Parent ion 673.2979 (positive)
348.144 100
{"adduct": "[2M+Na]+", "formula": "C17H19N5O2", "instrument": "Bruker timsTOF Pro 2", "collision_energy": "20 eV", "ccs": "272.9"}
